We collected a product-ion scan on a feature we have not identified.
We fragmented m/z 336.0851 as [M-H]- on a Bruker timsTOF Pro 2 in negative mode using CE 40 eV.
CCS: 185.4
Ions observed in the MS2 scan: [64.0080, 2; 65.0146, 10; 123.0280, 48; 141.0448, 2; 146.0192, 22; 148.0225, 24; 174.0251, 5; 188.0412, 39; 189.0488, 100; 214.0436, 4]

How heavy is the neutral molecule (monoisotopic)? 337.0919
Precursor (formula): C15H18N3O2S2-
Fragment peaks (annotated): 189.0488 C10H9N2S-, 188.0412 C10H8N2S-, 65.0146 C3HN2-
What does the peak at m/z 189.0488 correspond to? C10H9N2S-
Which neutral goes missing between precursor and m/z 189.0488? C5H9NO2S
Formula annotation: C15H19N3O2S2
Rings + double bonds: 8
Which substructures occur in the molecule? urea; benzene ring; thiazole
Structure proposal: Cc1nc(NC(=O)NC(C)CS(C)=O)sc1-c1ccccc1
